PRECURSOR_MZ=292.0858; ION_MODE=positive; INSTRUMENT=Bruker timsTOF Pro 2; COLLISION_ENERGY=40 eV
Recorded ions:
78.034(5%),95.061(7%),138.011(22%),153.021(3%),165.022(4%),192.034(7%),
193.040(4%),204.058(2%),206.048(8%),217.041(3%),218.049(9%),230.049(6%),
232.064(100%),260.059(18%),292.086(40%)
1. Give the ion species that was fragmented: [M+H]+
2. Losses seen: CH4O (methanol) to 260.059, C3H6O2 (C3H6O2 (methyl acetate or propionic acid)) to 218.049
3. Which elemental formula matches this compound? C14H14ClN3O2
4. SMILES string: COC(=O)C1CCc2nnc(-c3ccc(Cl)cc3)n2C1
